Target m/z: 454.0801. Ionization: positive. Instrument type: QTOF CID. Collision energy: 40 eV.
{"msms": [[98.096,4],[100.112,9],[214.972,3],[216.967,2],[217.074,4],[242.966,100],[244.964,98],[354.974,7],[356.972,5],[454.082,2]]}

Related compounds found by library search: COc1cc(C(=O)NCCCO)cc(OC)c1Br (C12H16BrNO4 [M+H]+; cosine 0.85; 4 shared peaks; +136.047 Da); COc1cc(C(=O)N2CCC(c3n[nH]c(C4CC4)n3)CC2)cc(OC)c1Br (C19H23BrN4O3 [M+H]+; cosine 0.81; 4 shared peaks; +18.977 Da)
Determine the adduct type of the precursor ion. [M+H]+
What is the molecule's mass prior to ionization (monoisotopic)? 453.0722
Which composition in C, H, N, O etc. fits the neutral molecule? C19H24BrN3O3S
Which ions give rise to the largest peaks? 354.974 C13H12BrN2O3S+; 242.966 C9H8BrO3+; 100.112 C6H14N+; 98.096 C6H12N+
Structural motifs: amide, methoxy, tertiary amine, benzene ring, piperidine, thiazole, aryl bromide
Give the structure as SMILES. COc1cc(C(=O)Nc2nc(CN3CCCC(C)C3)cs2)cc(OC)c1Br
